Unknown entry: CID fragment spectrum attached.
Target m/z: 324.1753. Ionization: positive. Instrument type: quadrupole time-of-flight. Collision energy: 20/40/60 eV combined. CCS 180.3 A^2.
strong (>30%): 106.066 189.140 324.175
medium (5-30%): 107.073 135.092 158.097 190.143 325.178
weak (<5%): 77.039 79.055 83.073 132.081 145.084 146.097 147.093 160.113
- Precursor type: [M+H]+
- Give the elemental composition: C16H25N3O2S
- Best-matching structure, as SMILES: N1(C2CCN(Cc3ncccc3C)CC2)CCS(=O)(=O)CC1
